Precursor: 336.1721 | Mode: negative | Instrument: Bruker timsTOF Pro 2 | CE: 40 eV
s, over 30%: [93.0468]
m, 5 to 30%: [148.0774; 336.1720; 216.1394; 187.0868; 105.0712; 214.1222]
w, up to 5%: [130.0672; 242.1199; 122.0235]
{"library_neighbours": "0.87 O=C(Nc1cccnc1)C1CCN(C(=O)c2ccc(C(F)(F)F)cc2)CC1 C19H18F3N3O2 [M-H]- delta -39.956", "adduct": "[M-H]-", "formula": "C20H23N3O2", "groups": "amide, benzene ring, pyridine, piperidine", "smiles": "Cc1cccc(C(=O)N2CCC(C(=O)Nc3cccnc3)CC2)c1C"}
